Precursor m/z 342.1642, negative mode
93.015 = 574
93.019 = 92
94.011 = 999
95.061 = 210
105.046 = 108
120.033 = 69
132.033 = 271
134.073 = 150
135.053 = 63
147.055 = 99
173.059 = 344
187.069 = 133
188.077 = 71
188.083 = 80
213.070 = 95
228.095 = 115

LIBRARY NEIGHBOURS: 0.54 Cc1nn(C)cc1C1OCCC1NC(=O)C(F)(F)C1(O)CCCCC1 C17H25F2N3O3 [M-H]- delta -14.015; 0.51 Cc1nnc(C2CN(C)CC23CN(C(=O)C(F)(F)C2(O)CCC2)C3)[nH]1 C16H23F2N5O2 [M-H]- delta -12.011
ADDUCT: [M-H]-
NEUTRAL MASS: 343.1707
FORMULA: C16H23F2N3O3
FRAGMENTS: 132.033 C7H4N2O-, 95.061 C5H7N2-, 94.011 C2H2F2NO-
SMILES: Cc1c(C2OCCC2NC(=O)C(F)(F)C2(O)CCCC2)cnn1C
INSTRUMENT: Bruker timsTOF Pro 2
COLLISION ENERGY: 60 eV
CCS: 180.1
